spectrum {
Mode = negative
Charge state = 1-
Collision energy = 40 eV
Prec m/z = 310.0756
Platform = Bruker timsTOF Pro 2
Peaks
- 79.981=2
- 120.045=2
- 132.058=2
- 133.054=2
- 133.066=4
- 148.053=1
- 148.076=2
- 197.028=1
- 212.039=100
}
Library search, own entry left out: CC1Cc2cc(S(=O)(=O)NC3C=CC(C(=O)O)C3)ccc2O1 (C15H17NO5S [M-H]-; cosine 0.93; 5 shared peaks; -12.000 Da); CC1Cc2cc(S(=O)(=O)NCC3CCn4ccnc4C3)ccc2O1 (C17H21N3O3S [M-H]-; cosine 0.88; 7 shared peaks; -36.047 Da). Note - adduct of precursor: [M-H]-. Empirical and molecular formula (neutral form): C14H17NO5S. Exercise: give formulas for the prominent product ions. 212.039 C9H10NO3S-; 133.066 C9H9O-. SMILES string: O=C(O)C1CC(NS(=O)(=O)c2ccc3c(c2)CC(C)O3)C1.
